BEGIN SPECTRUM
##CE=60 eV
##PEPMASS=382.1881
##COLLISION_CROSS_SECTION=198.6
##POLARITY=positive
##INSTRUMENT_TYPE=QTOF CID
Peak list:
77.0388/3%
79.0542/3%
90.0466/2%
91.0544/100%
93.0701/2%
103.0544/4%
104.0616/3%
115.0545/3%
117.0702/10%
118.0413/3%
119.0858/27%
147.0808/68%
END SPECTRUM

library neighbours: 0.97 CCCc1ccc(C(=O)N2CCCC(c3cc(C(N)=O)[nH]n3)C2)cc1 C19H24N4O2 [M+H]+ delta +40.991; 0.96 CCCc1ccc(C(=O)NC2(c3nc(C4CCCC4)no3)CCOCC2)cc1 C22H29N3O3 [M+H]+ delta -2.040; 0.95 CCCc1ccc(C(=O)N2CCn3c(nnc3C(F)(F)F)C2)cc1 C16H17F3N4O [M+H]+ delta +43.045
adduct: [M+H]+
formula: C20H23N5O3
fragments: 147.0808 C10H11O+; 119.0858 C9H11+; 117.0702 C9H9+; 104.0616 C8H8+; 103.0544 C8H7+; 91.0544 C7H7+
rdbe: 12
groups: amide; benzene ring; morpholine; pyrazole
smiles: CCCc1ccc(C(=O)N2CCOCC2c2noc(-c3cnn(C)c3)n2)cc1
name: 3-[5-(1-methyl-1H-pyrazol-4-yl)-1,2,4-oxadiazol-3-yl]-4-(4-propylbenzoyl)morpholine
